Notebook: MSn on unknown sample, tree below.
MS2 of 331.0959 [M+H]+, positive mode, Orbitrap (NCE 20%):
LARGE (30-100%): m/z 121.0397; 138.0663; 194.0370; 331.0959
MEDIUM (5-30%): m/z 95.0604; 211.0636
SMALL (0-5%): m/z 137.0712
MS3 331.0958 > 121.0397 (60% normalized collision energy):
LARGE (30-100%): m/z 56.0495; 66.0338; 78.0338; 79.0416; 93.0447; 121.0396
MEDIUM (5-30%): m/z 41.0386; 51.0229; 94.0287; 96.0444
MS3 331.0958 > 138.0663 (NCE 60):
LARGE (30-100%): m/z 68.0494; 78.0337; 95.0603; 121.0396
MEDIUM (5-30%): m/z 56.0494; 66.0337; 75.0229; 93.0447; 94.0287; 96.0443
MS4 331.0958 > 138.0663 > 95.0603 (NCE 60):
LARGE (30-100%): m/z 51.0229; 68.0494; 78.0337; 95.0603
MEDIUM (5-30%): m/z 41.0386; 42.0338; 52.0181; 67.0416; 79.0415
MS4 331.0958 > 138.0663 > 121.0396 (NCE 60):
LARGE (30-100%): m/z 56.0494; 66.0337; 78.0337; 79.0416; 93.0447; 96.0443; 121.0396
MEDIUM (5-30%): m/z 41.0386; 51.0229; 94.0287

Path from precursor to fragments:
C16H16ClN4O2+ -(C10H11ClN2O)-> C6H5N2O+
C16H16ClN4O2+ -(C10H8ClNO)-> C6H8N3O+ -(CHNO)-> C5H7N2+
C16H16ClN4O2+ -(C10H8ClNO)-> C6H8N3O+ -(H3N)-> C6H5N2O+
1. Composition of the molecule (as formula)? C16H15ClN4O2
2. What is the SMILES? n1cccc(NC(=O)NC2CC(=O)N(c3ccc(Cl)cc3)C2)c1
